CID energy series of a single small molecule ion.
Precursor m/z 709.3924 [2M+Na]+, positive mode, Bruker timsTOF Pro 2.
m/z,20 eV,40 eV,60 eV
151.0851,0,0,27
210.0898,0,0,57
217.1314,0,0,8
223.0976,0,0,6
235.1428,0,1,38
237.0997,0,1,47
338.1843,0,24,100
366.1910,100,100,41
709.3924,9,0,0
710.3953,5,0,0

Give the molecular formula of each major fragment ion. 366.1910 C18H25N5NaO2+, 210.0898 C12H13NNaO+. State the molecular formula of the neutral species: C18H25N5O2. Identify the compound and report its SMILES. CC(C)(O)CCn1nnc(C2(NC(=O)c3ccccc3)CCCC2)n1.
